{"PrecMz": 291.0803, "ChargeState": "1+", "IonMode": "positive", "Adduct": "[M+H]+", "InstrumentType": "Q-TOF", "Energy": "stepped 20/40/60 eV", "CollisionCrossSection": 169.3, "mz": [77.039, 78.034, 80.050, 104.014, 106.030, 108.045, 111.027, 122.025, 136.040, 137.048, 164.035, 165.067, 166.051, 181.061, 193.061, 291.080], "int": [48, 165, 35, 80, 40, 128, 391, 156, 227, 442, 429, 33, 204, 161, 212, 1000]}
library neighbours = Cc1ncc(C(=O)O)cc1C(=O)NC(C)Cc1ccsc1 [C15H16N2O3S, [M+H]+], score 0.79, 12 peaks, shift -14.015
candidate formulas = C8H13F3N2O6 (+1.6 ppm), C14H14N2O3S (+1.8 ppm), C13H16ClFO4 (+3.1 ppm), C8H17Cl2FN4O2 (+6.1 ppm), C8H14ClF3N4O2 (-9.4 ppm); 55 CHNOPSFCl formulas within 10 ppm
formula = C14H14N2O3S
groups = ester, amide, methoxy, pyridine, thiophene
smiles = COC(=O)c1cncc(C(=O)NCCc2ccsc2)c1
